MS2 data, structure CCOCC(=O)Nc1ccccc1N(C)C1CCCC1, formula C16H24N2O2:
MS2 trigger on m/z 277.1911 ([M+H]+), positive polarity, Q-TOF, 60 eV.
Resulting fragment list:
mz,intensity
77.039,7
91.055,6
92.050,5
93.058,8
94.066,5
106.066,9
118.066,4
119.061,100
145.077,14
149.072,7
CCS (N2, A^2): 166.2
